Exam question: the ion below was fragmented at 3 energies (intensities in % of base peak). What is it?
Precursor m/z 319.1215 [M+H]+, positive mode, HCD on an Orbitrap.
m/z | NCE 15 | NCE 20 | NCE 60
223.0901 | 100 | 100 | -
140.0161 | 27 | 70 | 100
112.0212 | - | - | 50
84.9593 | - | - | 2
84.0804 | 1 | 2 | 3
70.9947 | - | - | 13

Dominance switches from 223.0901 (C11H15N2OS+) to 140.0161 (C6H6NOS+) across the collision energy range.
Q: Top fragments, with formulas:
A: 223.0901 C11H15N2OS+; 140.0161 C6H6NOS+; 112.0212 C5H6NS+
Q: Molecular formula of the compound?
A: C15H18N4O2S
Q: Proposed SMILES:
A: Cc1nc(C)c(C(=O)N2CCCC(Oc3cccnn3)C2)s1
